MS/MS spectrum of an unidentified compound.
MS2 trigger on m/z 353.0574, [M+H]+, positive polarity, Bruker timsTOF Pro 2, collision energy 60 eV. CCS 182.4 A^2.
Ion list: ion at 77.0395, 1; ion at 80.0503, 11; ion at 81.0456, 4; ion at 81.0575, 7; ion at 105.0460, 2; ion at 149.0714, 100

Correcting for [M+H]+, the parent compound comes out at 353.0574 - 1.0073 = 352.0501 Da.
Formula: C15H14Cl2N4O2, +2.1 ppm, RDBE 10 (one of 150 candidates at 10 ppm).
Main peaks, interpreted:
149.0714 C8H9N2O+, loss of C7H6Cl2N2O
81.0456 C4H5N2+, loss of C11H10Cl2N2O2
Identity: N-(5-carbamoyl-2,4-dichlorophenyl)-5-cyclopropyl-1-methyl-1H-pyrazole-3-carboxamide, C15H14Cl2N4O2, structure Cn1nc(C(=O)Nc2cc(C(N)=O)c(Cl)cc2Cl)cc1C1CC1.
